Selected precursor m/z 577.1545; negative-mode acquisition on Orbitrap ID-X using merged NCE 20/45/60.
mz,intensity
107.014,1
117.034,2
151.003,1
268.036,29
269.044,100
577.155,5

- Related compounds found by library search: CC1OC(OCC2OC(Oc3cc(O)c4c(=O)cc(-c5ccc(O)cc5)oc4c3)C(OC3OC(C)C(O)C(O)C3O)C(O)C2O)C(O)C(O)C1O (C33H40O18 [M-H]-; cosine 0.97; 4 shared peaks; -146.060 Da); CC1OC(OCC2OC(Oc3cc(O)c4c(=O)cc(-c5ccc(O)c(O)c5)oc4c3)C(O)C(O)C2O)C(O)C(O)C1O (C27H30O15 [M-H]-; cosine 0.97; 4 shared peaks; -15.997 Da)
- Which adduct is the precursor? [M-H]-
- So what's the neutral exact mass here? 578.1636
- Possible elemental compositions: C20H26F3N8O7P (+0.6 ppm), C24H27F5N4O5S (-0.8 ppm), C30H20F2N8O3 (-1.5 ppm), C27H30O14 (-3.1 ppm), C34H30Cl2F2O2 (+4.6 ppm); 399 CHNOPSFCl formulas within 5 ppm
- Best-fit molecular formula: C27H30O14
- What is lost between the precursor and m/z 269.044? C12H20O9
- What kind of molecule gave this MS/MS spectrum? Phenylpropanoids and polyketides > Flavonoids > Flavonoid glycosides
- Structure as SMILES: CC1OC(Oc2ccc(-c3cc(=O)c4c(O)cc(OC5OC(CO)C(O)C(O)C5O)cc4o3)cc2)C(O)C(O)C1O
